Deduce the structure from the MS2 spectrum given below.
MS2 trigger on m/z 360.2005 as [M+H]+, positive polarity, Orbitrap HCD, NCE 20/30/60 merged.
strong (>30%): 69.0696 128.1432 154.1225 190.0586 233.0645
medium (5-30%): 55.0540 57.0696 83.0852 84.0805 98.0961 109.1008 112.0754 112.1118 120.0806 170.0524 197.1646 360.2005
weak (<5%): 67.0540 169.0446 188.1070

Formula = C16H24F3N5O
Smiles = CC1(C)CCCN(C(=O)NCCNc2nccc(C(F)(F)F)n2)CC1
